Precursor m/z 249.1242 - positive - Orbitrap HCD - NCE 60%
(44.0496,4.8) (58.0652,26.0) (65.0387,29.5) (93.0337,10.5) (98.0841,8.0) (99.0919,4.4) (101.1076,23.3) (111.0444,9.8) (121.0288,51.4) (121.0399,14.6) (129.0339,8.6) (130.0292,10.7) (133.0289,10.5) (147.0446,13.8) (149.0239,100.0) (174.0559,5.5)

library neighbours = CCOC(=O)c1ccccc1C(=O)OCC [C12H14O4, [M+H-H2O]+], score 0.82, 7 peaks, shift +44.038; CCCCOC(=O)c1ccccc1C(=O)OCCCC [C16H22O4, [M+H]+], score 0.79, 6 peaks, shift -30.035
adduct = [M+H]+
formula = C13H16N2O3
fragments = 149.0239 C8H5O3+, 133.0289 C8H5O2+, 130.0292 C8H4NO+, 121.0288 C7H5O2+, 101.1076 C5H13N2+, 93.0337 C6H5O+, 65.0387 C5H5+, 58.0652 C3H8N+
smiles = CN1CCN(C(=O)c2ccccc2C(=O)O)CC1
